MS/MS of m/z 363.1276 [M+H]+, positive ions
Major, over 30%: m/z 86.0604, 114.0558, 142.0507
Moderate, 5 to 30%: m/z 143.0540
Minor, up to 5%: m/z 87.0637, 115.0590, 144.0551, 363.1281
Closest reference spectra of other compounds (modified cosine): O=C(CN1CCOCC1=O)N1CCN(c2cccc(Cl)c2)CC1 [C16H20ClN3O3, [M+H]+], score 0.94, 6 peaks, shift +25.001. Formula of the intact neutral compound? C14H17F3N4O4. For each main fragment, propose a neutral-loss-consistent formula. 114.0558 C5H8NO2+; 86.0604 C4H8NO+. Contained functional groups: amide, lactam, morpholine, pyrrolidine, trifluoromethyl. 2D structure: Cc1noc(C2(C(F)(F)F)CCN(C(=O)CN3CCOCC3=O)C2)n1. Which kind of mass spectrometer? Bruker timsTOF Pro 2. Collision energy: 20/40/60 eV combined. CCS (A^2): 174.1.
